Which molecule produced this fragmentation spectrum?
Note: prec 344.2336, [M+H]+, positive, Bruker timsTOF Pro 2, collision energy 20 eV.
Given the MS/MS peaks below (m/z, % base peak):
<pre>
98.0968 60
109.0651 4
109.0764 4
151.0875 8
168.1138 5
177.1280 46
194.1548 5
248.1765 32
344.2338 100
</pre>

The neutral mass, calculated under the [M+H]+ assumption, is 344.2336 - 1.0073 = 343.2263 Da.
Neutral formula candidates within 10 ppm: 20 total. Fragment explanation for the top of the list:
C20H29N3O2 +1.0 ppm, 100%
C15H30ClN7 +3.5 ppm, 92%
C13H26FN9O +5.5 ppm, 100%
Equal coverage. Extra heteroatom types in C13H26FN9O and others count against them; C20H29N3O2 stands (+1.0 ppm, RDBE 8).
The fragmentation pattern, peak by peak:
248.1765 C14H22N3O+, loss of C6H8O
177.1280 C12H17O+, loss of C8H13N3O
168.1138 C8H14N3O+, loss of C12H16O
151.0875 C8H11N2O+, loss of C12H19NO
98.0968 C6H12N+, loss of C14H18N2O2
These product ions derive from CCc1ccc(C2CC(C)CCN2C(=O)CCc2cn(C)nc2C)o1, molecular formula C20H29N3O2.
A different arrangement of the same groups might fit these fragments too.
